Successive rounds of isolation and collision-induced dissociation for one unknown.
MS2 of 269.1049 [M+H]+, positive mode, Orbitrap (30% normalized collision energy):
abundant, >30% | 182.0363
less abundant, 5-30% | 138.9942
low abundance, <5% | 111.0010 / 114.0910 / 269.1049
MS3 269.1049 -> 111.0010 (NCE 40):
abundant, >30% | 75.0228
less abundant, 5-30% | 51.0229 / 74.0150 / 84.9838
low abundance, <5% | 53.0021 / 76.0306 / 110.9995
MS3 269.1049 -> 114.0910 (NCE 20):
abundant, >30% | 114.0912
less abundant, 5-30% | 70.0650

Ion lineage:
C13H18ClN2O2+ -(C7H6ClNO)-> C6H12NO+
{"formula": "C13H17ClN2O2", "class": "Benzoic acids and derivatives", "name": "moclobemide", "smiles": "O=C(NCCN1CCOCC1)c1ccc(Cl)cc1"}
